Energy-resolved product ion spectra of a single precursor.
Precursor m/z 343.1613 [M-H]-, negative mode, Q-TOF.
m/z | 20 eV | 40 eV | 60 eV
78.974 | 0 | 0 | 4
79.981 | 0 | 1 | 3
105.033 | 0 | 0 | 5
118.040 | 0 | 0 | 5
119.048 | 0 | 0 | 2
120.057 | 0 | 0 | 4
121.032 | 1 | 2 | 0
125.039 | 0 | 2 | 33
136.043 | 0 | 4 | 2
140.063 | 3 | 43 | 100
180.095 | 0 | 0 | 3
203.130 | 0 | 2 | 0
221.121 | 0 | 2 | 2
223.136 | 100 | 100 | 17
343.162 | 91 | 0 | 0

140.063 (C6H7FN3-) becomes the base peak at high energy, while 223.136 (C11H16FN4-) holds that role at low energy.
Which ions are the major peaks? 223.136 C11H16FN4-, 140.063 C6H7FN3-. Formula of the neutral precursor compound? C15H25FN4O2S. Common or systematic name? N-{[1-(butane-1-sulfonyl)pyrrolidin-3-yl]methyl}-6-ethyl-5-fluoropyrimidin-4-amine. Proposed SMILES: CCCCS(=O)(=O)N1CCC(CNc2ncnc(CC)c2F)C1.
